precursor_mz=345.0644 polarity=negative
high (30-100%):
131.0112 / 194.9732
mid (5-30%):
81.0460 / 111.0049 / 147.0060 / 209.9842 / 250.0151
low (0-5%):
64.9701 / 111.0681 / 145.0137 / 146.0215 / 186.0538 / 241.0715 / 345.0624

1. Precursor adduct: [M-H]-
2. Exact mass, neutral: 346.0711
3. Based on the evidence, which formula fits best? C13H13F3N4O2S
4. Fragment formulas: 209.9842 C6H3F3NO2S-; 194.9732 C6H2F3O2S-; 131.0112 C6H2F3-; 111.0049 C6HF2-; 81.0460 C4H5N2-
5. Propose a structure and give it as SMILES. Cc1nnc(CNS(=O)(=O)c2cc(F)c(F)c(F)c2)n1C1CC1
6. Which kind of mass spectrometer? Bruker timsTOF Pro 2
7. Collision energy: 40 eV
8. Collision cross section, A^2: 171.4
